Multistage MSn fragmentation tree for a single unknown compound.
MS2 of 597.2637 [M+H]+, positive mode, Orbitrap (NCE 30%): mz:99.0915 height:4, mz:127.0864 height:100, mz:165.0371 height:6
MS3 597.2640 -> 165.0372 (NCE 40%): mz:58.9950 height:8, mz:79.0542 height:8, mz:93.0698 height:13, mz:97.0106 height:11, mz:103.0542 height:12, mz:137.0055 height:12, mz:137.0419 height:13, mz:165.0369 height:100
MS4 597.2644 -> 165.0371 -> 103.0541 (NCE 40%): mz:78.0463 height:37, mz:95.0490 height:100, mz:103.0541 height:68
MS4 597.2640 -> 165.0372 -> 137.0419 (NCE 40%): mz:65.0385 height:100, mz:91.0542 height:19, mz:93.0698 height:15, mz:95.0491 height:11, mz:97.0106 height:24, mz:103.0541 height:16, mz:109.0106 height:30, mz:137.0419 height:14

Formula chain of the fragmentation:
C33H37N6O3S+ -(C24H28N6O2)-> C9H9OS+ -(CH2OS)-> C8H7+
C33H37N6O3S+ -(C24H28N6O2)-> C9H9OS+ -(CO)-> C8H9S+
Molecular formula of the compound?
C33H36N6O3S
Compound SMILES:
Cc1c(NC(=O)c2cc3c(s2)CCCC3)cccc1-c1cn(C)c(=O)c(Nc2ccc(C3C(=O)N(C)CCN3C)cc2)n1
